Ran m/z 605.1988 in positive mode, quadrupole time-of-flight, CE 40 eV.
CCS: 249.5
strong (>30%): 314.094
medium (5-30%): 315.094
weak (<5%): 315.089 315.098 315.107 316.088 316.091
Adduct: [2M+Na]+
Formula: C14H17N3O2S
Precursor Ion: C28H34N6NaO4S2+
